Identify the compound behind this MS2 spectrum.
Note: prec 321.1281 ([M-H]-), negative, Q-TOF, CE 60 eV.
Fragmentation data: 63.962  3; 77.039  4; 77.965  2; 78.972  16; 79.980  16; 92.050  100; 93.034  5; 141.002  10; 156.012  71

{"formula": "C16H22N2O3S", "smiles": "N(CC=C)C(=O)C1(NS(=O)(=O)c2ccccc2)CCCCC1"}
